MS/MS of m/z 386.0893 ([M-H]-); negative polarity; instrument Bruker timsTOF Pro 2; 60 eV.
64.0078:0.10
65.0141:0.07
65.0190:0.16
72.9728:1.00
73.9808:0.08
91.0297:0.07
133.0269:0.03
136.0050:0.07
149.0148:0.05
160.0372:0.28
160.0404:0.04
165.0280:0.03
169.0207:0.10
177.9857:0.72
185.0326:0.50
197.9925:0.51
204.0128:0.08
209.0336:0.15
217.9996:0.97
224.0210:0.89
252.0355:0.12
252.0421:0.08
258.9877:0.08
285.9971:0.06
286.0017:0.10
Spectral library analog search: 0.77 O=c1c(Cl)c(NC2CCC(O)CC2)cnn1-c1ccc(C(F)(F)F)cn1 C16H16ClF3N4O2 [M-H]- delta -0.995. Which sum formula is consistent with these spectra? C17H17ClF3N3O2. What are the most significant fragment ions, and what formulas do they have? 286.0017 C11H4ClF3N3O-, 209.0336 C10H4F3N2-. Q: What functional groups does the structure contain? alcohol; benzene ring; trifluoromethyl; aryl chloride. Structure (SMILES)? O=c1c(Cl)c(NC2CCC(O)CC2)cnn1-c1cccc(C(F)(F)F)c1.
